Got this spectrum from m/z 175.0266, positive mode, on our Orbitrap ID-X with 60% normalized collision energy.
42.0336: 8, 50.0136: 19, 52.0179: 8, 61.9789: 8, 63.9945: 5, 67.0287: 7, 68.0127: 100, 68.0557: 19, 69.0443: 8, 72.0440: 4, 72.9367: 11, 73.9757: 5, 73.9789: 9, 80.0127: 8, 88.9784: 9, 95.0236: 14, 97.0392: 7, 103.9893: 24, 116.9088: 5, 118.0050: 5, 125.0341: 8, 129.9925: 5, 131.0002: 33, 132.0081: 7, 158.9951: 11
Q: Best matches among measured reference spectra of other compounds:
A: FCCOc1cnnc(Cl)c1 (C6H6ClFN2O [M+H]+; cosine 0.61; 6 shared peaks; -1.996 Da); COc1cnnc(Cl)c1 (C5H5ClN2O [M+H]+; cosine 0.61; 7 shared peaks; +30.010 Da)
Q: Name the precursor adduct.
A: [M+H]+
Q: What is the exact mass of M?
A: 174.0196
Q: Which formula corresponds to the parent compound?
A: C6H7ClN2O2
Q: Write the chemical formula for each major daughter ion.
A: 158.9951 C5H4ClN2O2+, 131.0002 C4H4ClN2O+, 95.0236 C4H3N2O+
Q: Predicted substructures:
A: methoxy, aryl chloride
Q: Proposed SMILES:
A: COc1cc(Cl)nnc1OC
Q: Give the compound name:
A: 6-CHLORO-3,4-DIMETHOXYPYRIDAZINE
